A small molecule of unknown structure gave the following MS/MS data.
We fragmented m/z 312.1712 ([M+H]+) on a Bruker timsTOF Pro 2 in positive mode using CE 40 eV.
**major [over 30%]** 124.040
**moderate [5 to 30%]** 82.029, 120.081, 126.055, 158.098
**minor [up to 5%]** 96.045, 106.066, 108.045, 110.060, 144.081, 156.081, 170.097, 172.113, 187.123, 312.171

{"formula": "C18H21N3O2", "smiles": "Cc1nc(C(=O)N2CC3CN(c4ccccc4)CC3C2)c(C)o1"}
